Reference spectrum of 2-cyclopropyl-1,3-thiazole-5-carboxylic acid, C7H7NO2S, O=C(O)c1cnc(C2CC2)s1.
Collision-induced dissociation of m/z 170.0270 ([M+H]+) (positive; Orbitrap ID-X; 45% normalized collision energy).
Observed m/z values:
strong (30-100%): [58.995, 98.006 [C4H4NS+], 126.037 [C6H8NS+]]
medium (5-30%): [85.010, 170.027 [C7H8NO2S+], 86.006 [C3H4NS+], 54.034, 116.016 [C4H6NOS+], 141.995 [C5H4NO2S+], 124.021 [C6H6NS+], 68.049, 93.057]
weak (0-5%): [44.979, 57.987, 80.049, 97.010, 65.038, 41.038 [C3H5+], 70.028]
